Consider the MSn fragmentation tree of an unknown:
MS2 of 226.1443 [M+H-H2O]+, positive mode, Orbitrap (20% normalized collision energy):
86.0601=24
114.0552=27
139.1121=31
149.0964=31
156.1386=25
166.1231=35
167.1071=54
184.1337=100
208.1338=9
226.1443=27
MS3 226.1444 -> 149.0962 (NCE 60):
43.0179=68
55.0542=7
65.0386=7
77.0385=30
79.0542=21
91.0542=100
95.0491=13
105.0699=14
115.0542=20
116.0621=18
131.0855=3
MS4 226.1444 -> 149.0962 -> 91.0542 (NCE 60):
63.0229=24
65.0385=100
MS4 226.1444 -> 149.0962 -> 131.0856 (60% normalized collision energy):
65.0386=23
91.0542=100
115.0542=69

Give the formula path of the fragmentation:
C12H20NO3+ -(C2H7NO2)-> C10H13O+ -(C3H6O)-> C7H7+
C12H20NO3+ -(C2H7NO2)-> C10H13O+ -(H2O)-> C10H11+
Determine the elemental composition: C12H21NO4. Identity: 8-acetamido-2-methyl-7-oxononanoic acid. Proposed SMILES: CC(=O)NC(C)C(=O)CCCCC(C)C(=O)O.
